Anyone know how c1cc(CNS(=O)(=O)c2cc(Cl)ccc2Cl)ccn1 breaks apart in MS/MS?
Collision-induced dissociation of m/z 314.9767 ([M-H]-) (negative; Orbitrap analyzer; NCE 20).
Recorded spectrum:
strong (>30%): 314.977
medium (5-30%): 64.970 208.923
weak (<5%): 144.961 169.007 251.015
